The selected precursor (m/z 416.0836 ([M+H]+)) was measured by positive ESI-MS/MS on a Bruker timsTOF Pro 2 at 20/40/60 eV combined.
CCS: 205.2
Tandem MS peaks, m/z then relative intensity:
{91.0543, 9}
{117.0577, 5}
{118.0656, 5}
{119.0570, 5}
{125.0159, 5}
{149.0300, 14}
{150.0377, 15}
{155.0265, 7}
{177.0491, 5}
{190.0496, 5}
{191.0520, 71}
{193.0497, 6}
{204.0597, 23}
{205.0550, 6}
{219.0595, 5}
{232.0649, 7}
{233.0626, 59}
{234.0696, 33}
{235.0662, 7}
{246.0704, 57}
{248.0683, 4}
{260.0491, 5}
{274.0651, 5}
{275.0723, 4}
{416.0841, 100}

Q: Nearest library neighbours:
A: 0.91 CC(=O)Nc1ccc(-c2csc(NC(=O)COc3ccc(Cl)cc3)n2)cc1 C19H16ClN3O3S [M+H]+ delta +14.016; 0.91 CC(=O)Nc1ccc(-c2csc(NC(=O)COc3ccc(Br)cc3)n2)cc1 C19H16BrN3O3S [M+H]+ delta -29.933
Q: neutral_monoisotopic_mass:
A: 415.0757
Q: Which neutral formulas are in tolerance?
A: C20H18ClN3O3S (+1.4 ppm), C17H17Cl2F2N5O (-3.6 ppm), C13H17N7O5S2 (+7.4 ppm), C18H9F4N7O (-10.0 ppm); 236 CHNOPSFCl formulas within 10 ppm
Q: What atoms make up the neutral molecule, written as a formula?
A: C20H18ClN3O3S
Q: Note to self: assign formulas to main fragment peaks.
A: 260.0491 C12H10N3O2S+, 246.0704 C12H12N3OS+, 234.0696 C11H12N3OS+, 204.0597 C10H10N3S+, 155.0265 C8H8ClO+, 125.0159 C7H6Cl+, 118.0656 C8H8N+, 91.0543 C7H7+
Q: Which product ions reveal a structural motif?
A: 125.0159 = chlorobenzyl
Q: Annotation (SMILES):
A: CC(=O)Nc1ccc(-c2csc(NC(=O)COc3cc(C)ccc3Cl)n2)cc1
Q: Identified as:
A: 2-(2-chloro-5-methylphenoxy)-N-[4-(4-acetamidophenyl)-1,3-thiazol-2-yl]acetamide
